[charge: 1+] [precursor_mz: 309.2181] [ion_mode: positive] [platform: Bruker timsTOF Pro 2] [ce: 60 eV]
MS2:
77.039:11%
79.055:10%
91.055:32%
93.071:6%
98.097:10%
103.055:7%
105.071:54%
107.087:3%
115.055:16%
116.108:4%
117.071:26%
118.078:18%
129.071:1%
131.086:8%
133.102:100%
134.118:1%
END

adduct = [M+H]+
candidate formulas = C10H28N8OS (+0.5 ppm), C17H28N2O3 (+2.7 ppm), C10H25FN8O2 (+7.7 ppm), C14H32N2O3S (-8.2 ppm); 14 CHNOPSFCl formulas within 10 ppm
formula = C17H28N2O3
diagnostic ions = 91.055 = benzyl/tropylium, 77.039 = phenyl
smiles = Cc1cc(C)c(CNC(=O)N(CC(C)O)C(C)CO)c(C)c1
name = 3-(1-hydroxypropan-2-yl)-3-(2-hydroxypropyl)-1-[(2,4,6-trimethylphenyl)methyl]urea
